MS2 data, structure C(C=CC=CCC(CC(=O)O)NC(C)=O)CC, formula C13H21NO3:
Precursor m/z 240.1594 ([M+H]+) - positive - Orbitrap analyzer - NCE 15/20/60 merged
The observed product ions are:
big peaks [over 30%]: 79.054 [C6H7+], 163.112 [C11H15O+], 222.149 [C13H20NO2+]
mid-size peaks [5 to 30%]: 93.070 [C7H9+], 138.128 [C9H16N+], 180.139 [C11H18NO+], 198.149 [C11H20NO2+], 240.160 [C13H22NO3+]
